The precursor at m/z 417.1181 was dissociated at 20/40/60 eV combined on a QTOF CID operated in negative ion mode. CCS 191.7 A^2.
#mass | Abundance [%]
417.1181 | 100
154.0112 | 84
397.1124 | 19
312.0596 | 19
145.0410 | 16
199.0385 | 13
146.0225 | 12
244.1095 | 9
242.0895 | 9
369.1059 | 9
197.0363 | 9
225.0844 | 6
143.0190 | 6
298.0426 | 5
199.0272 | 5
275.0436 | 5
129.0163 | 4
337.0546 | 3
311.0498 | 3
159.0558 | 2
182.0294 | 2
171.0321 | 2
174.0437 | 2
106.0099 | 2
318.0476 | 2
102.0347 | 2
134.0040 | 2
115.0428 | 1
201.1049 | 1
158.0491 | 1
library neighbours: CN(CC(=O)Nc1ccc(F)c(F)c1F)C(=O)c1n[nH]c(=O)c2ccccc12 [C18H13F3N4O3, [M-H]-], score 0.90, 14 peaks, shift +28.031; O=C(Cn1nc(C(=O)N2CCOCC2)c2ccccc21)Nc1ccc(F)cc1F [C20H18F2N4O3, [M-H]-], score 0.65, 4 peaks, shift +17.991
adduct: [M-H]-
neutral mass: 418.1253
candidate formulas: C20H17F3N4O3 (+0.2 ppm), C19H24F2O6S (-1.9 ppm), C21H22O9 (-2.4 ppm), C13H14F4N10O2 (+3.9 ppm); 217 CHNOPSFCl formulas within 10 ppm
formula: C20H17F3N4O3
fragments: 397.1124 C20H15F2N4O3-; 244.1095 C13H14N3O2-; 154.0112 C7H2F2NO-; 146.0225 C6H3F3N-; 145.0410 C8H5N2O-
neutral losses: FH (hydrogen fluoride) to 397.1124
smiles: CCCN(CC(=O)Nc1ccc(F)c(F)c1F)C(=O)c1n[nH]c(=O)c2ccccc12
